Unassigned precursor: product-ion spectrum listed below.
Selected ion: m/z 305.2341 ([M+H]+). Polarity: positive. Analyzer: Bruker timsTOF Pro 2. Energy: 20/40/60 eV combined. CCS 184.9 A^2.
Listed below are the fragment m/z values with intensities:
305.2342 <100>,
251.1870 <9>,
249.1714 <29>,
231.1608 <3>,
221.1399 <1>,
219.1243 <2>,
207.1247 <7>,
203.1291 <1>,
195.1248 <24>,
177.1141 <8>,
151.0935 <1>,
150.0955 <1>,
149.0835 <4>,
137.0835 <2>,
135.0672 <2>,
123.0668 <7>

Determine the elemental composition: C17H28N4O
Report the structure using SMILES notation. c1nc(NCC2CC2)cc(N2CCC(OC(C)(C)C)CC2)n1
